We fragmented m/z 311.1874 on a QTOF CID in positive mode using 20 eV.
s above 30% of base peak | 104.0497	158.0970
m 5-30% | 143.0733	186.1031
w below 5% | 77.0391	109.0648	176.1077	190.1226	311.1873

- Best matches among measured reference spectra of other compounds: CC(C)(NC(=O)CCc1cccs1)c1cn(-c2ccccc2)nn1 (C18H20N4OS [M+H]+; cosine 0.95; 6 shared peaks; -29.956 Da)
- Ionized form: [M+H]+
- Formula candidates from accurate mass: C18H22N4O (+2.5 ppm), C8H20F2N10O (+3.7 ppm), C13H22F4N4 (+6.7 ppm), C15H28F2O2S (+7.5 ppm); 23 CHNOPSFCl formulas within 10 ppm
- Based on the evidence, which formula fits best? C18H22N4O
- Characteristic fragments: 77.0391 = phenyl
- Proposed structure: CC(C)(NC(=O)C1C2CCCC21)c1cn(-c2ccccc2)nn1
